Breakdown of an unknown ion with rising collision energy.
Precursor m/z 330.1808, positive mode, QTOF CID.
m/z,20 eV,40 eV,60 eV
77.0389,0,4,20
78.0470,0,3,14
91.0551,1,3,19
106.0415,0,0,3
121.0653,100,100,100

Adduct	[M+H]+
Fragments	121.0653 C8H9O+, 91.0551 C7H7+, 78.0470 C6H6+, 77.0389 C6H5+
Formula	C18H23N3O3
Smiles	COc1ccc(COCC(=O)N2CCCC(c3ccn[nH]3)C2)cc1
